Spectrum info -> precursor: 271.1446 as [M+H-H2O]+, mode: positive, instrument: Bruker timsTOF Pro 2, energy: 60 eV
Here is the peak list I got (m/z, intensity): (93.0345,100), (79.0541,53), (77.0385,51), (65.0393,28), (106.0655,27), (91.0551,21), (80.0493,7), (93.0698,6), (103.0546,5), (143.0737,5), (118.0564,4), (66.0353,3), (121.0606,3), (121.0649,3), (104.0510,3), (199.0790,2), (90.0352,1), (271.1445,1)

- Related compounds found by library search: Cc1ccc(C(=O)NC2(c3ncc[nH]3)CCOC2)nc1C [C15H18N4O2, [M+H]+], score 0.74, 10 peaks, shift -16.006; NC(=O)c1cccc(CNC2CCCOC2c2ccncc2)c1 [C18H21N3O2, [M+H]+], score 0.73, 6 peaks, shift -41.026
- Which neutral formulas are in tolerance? C16H20N2O3 (+1.7 ppm), C13H21FN2O4 (-2.2 ppm), C13H24ClF3O (+3.9 ppm), C11H21ClN6O (+4.7 ppm), C16H20F4 (-7.7 ppm); 20 CHNOPSFCl formulas within 10 ppm
- Which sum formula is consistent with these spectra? C16H20N2O3
- Which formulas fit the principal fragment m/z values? 106.0655 C7H8N+; 93.0698 C7H9+; 93.0345 C6H5O+; 91.0551 C7H7+; 80.0493 C5H6N+; 79.0541 C6H7+; 77.0385 C6H5+; 65.0393 C5H5+
- SMILES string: CCc1cccc(C(=O)NC2C3CCC(C3)C2C(=O)O)n1
